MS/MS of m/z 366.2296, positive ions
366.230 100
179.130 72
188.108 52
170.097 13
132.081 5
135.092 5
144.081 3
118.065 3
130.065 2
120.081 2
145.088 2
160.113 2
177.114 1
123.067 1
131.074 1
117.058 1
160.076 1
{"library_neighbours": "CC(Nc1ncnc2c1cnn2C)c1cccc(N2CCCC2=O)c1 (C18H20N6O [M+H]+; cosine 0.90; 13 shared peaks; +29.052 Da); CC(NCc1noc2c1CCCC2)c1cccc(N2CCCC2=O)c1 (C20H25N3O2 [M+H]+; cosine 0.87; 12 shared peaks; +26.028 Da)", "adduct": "[M+H]+", "neutral_mass": "365.2216", "formula": "C21H27N5O", "fragments": "188.108 C12H14NO+, 179.130 C9H15N4+, 170.097 C12H12N+", "rdbe": "11", "groups": "lactam, benzene ring, piperidine, pyrimidine", "smiles": "CC(Nc1cc(N2CCCCC2)ncn1)c1cccc(N2CCCC2=O)c1", "instrument": "Bruker timsTOF Pro 2", "collision_energy": "20/40/60 eV combined", "ccs": "192.7"}
